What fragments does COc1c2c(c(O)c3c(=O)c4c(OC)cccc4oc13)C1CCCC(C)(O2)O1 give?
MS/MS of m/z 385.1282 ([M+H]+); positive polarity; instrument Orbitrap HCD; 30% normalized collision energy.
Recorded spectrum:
327.086 999
301.071 339
281.058 226
385.129 219
239.047 191
253.063 183
315.087 143
367.118 57
